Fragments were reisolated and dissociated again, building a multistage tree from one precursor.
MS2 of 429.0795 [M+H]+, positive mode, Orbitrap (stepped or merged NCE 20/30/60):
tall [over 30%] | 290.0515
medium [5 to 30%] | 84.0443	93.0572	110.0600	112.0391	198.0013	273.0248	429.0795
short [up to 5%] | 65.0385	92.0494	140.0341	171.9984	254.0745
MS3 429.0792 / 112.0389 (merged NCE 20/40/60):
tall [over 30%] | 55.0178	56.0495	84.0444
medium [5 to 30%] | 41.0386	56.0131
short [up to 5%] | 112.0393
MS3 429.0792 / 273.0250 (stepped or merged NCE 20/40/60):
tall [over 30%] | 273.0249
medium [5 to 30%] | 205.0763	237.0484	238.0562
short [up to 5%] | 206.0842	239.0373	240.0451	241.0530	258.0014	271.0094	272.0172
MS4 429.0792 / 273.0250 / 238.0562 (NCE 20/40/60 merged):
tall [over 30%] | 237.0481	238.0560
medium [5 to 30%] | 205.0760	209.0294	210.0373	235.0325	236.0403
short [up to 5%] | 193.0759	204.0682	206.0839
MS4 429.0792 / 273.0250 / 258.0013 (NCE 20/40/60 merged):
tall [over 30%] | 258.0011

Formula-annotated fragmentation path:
C20H18ClN4O3S+, minus C15H12ClN3OS gives C5H6NO2+
C20H18ClN4O3S+, minus C6H8N2O3 gives C14H10ClN2S+, minus Cl gives C14H10N2S+
C20H18ClN4O3S+, minus C6H8N2O3 gives C14H10ClN2S+, minus CH3 gives C13H7ClN2S+
formula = C20H17ClN4O3S
smiles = Cc1c(Cl)ccc2sc(N(Cc3ccccn3)C(=O)CN3C(=O)CCC3=O)nc12
